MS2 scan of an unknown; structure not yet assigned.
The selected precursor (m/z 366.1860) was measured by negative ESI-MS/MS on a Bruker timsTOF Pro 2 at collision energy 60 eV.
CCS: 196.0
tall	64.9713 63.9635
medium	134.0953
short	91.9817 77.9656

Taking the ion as [M-H]-, the neutral mass is 366.1860 + 1.0073 = 367.1933 Da.
Mass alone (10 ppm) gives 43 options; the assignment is C18H29N3O3S, error +0.9 ppm, RDBE 6.
Interpreting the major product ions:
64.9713 HO2S-, loss of C18H27N3O
63.9635 O2S-, loss of C18H28N3O
ID: Cc1cc(C)c(NC(=O)CNS(=O)(=O)N(C)C2CCCCC2)c(C)c1  FORMULA: C18H29N3O3S
Remember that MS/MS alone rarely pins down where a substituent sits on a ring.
